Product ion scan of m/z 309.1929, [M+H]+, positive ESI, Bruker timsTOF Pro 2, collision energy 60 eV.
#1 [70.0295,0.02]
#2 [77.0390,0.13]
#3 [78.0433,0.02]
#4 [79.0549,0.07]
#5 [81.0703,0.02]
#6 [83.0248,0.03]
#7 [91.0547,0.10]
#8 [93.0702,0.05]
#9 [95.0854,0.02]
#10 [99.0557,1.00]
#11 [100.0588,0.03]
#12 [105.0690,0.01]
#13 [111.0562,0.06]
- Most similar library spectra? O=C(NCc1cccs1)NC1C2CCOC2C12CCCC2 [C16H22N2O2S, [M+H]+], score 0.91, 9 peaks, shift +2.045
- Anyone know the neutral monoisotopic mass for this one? 308.1848
- Assigned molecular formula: C15H24N4O3
- Main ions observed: 99.0557 C4H7N2O+; 91.0547 C7H7+; 77.0390 C6H5+
- What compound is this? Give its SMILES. Cc1noc(CCNC(=O)NC2CC3(COC(C)(C)C3)C2)n1
